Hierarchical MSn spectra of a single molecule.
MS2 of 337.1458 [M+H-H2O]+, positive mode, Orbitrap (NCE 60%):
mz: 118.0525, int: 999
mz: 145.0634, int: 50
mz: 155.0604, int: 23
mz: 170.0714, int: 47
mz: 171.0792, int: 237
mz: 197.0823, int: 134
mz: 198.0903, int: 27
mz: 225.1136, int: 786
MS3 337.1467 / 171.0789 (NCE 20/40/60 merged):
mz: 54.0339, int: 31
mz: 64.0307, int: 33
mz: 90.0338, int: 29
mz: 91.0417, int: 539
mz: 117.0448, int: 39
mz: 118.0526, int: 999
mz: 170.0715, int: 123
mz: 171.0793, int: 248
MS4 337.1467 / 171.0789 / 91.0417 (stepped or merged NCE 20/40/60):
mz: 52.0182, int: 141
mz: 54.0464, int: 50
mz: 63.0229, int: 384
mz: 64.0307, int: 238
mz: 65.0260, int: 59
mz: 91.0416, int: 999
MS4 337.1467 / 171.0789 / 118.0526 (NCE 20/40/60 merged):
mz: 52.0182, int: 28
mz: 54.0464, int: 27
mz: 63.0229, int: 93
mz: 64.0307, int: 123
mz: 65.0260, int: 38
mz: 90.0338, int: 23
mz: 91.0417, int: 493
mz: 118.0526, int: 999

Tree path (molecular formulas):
C19H18FN4O+, minus C9H9FNO gives C10H9N3+, minus C4H4N2 gives C6H5N+
C19H18FN4O+, minus C9H9FNO gives C10H9N3+, minus C3H3N gives C7H6N2+
1. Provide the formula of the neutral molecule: C19H19FN4O2
2. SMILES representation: c1ccc(OC(C)C(=O)Nc2ccccc2-c2n[nH]c(CC)n2)c(F)c1
